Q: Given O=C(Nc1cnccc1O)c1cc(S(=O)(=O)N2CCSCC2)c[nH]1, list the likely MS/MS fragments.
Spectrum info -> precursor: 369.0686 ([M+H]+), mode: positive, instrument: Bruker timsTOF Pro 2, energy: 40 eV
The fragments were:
218.057 78
200.046 47
185.059 43
137.035 85
111.056 999
110.047 21
CCS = 196.0
